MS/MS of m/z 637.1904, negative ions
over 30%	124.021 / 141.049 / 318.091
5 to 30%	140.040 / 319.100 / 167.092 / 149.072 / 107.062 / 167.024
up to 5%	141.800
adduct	[2M-H]-
neutral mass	319.0991
formula	C15H17N3O3S
fragments	149.072 C8H9N2O-; 141.049 C6H9N2S-; 124.021 C6H6NS-
rdbe	9
smiles	C(NC(=O)NCc1csc(CC)n1)c1ccc(C(=O)O)cc1
instrument	Bruker timsTOF Pro 2
collision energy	60 eV
ccs	257.9
